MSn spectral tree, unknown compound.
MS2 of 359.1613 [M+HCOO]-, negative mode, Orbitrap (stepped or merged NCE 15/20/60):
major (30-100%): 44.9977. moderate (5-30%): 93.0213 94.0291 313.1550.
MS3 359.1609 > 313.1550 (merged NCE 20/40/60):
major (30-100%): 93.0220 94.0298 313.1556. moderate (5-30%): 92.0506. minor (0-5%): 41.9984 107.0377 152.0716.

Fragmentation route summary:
C19H23N2O5- -(CH2O2)-> C18H21N2O3-
Which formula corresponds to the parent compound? C18H22N2O3
Structure, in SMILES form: COCCOc1cc(C(=O)NCCCc2ccccc2)ccn1
